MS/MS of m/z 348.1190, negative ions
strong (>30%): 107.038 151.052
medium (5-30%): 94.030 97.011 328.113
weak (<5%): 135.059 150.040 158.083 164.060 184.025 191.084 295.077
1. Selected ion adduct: [M-H]-
2. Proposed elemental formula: C17H20FN3O2S
3. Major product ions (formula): 328.113 C17H18N3O2S-, 191.084 C10H11N2O2-, 164.060 C8H8N2O2-, 158.083 C10H10N2-, 151.052 C7H7N2O2-, 107.038 C6H5NO-, 97.011 C5H5S-, 94.030 C5H4NO-
4. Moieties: amide, tertiary amine, pyridine, pyrrolidine, thiophene
5. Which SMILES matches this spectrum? CN(CC1CC(F)CN1Cc1cccs1)C(=O)c1ncccc1O
6. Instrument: Bruker timsTOF Pro 2
7. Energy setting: 40 eV
8. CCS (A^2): 180.3
